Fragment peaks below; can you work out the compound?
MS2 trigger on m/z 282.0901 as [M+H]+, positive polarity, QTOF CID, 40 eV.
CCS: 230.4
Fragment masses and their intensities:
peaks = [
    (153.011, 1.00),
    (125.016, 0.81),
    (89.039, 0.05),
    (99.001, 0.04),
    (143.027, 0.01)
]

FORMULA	C14H16ClNO3
GROUPS	ester, amide, methoxy, benzene ring, aryl chloride
SMILES	COC(=O)CN(C(=O)c1ccc(Cl)c(C)c1)C1CC1
NAME	methyl 2-[1-(4-chloro-3-methylphenyl)-N-cyclopropylformamido]acetate
